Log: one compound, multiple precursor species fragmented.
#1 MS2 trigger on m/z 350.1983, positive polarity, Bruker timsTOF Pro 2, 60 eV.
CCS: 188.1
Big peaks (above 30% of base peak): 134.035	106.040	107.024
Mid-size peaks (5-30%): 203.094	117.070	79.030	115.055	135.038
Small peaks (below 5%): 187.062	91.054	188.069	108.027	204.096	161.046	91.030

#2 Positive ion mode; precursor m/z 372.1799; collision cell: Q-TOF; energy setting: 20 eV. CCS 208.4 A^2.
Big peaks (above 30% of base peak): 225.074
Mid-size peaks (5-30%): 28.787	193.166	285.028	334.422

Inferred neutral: 349.1910 from 350.1983 as [M+H]+, 349.1907 from 372.1799 as [M+Na]+
{"formula": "C20H23N5O", "fragments": "from the [M+H]+ precursor, 203.094 C10H11N4O+, 187.062 C9H7N4O+, 117.070 C9H9+, 115.055 C9H7+, 79.030 C4H3N2+", "smiles": "CC(C)c1nnc2ccc(NC(=O)N(C)C3CCc4ccccc43)cn12"}
